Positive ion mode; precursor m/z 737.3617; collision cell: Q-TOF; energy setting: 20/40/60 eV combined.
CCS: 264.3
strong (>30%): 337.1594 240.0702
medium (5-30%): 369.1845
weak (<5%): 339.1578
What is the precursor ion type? [2M+H]+. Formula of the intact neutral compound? C18H28N2O4S. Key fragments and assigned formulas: 369.1845 C18H29N2O4S+.
